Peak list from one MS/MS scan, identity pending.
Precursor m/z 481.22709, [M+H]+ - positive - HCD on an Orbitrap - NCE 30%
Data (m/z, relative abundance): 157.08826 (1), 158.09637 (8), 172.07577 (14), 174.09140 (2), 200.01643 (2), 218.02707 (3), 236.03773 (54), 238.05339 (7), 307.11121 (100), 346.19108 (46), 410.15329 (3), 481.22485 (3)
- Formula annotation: C26H32N4O3S
- Compound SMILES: Cc1ccc2[nH]cc(CCNC(=O)c3ccc(N4CCCC4)c(S(=O)(=O)N4CCCC4)c3)c2c1
- Substance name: N-[2-(5-METHYL-1H-INDOL-3-YL)ETHYL]-4-(PYRROLIDIN-1-YL)-3-(PYRROLIDINE-1-SULFONYL)BENZAMIDE
